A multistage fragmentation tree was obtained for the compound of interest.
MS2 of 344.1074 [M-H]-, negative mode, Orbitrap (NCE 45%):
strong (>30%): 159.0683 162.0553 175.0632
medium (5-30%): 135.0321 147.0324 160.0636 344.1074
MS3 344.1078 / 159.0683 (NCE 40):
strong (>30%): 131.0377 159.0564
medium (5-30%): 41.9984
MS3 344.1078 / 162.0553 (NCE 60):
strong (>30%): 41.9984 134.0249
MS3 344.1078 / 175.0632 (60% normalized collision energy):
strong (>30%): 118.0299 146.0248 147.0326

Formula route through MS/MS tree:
C17H18N3O3S-, minus C7H9N2O2S gives C10H9NO-
formula	C17H19N3O3S
smiles	CN(Cc1cccnc1)S(=O)(=O)c1ccc2c(c1)CCCC(=O)N2
